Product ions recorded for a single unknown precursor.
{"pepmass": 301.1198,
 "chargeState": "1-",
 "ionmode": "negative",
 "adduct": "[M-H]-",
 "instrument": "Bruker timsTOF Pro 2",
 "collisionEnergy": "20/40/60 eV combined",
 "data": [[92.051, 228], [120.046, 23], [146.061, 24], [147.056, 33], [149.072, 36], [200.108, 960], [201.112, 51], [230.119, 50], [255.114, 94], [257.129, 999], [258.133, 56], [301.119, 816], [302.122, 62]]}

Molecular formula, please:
C16H18N2O4
Common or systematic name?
2-[(4-{spiro[2.3]hexane-5-amido}phenyl)formamido]acetic acid
Top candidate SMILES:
O=C(O)CNC(=O)c1ccc(NC(=O)C2CC3(CC3)C2)cc1
